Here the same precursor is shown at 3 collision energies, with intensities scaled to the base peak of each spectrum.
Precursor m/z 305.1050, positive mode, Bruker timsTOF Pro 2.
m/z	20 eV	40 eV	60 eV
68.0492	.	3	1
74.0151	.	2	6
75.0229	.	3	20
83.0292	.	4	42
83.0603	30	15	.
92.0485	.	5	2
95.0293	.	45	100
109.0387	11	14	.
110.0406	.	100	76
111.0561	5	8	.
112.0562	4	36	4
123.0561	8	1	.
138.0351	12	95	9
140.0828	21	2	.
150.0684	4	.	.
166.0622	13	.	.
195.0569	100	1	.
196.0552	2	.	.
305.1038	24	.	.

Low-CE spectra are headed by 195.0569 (C9H8FN2O2+); high-CE spectra are headed by 95.0293 (C6H4F+).
Which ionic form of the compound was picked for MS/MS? [M+H]+. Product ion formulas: 195.0569 C9H8FN2O2+, 138.0351 C7H5FNO+, 112.0562 C6H7FN+, 110.0406 C6H5FN+, 109.0387 C5H5N2O+, 95.0293 C6H4F+, 83.0603 C4H7N2+, 75.0229 C6H3+. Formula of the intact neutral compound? C14H13FN4O3. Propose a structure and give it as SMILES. O=C(NCc1nc(C2CC2)no1)C(=O)Nc1cccc(F)c1.
